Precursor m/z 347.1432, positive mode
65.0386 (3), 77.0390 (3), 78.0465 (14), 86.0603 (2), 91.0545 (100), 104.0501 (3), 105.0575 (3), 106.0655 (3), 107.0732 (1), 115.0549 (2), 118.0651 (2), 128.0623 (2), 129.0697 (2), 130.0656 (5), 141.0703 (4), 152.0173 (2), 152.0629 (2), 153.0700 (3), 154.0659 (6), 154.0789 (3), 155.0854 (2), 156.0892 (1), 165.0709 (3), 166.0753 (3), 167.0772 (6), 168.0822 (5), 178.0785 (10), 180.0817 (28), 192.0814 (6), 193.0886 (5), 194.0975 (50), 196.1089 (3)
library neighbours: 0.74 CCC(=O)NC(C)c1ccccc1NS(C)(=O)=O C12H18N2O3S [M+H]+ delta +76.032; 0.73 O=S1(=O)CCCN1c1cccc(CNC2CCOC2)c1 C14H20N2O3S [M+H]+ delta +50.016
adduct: [M+H]+
neutral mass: 346.1351
candidate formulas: C18H22N2O3S (+2.3 ppm), C16H19FN6S (-4.8 ppm), C11H23FN2O9 (-8.2 ppm); 78 CHNOPSFCl formulas within 10 ppm
formula: C18H22N2O3S
smiles: N(c1cccc(CN2CCOCC2)c1)S(=O)(=O)Cc1ccccc1
instrument: Bruker timsTOF Pro 2
collision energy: 60 eV
ccs: 174.0
